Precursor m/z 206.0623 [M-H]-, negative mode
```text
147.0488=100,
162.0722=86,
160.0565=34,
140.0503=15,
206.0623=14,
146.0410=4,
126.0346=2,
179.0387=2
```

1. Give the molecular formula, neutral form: C11H10FNO2
2. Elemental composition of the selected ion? C11H9FNO2-
3. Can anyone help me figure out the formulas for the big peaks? 162.0722 C10H9FN-, 160.0565 C10H7FN-, 147.0488 C9H6FN-
4. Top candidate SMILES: Cc1[nH]c2ccc(F)cc2c1CC(=O)O
5. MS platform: Orbitrap ID-X, MSn scans merged into one pseudo-MS2
6. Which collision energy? merged NCE 15/20/40/60
